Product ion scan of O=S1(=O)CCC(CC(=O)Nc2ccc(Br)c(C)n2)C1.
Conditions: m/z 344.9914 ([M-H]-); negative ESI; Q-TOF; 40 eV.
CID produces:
78.919:32[Br-] 95.050:7[C6H7O-] 184.972:100[C6H6BrN2-]
